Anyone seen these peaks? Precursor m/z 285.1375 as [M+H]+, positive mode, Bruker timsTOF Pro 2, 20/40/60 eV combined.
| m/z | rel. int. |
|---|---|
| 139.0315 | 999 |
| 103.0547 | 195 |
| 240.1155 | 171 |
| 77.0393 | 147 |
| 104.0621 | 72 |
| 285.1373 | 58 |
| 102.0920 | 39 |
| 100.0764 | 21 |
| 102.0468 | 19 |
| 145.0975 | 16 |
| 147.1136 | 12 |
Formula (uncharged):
C14H21ClN2O2
Structure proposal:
COCCN(Cc1ccc(C)c(Cl)c1)C(C)C(N)=O
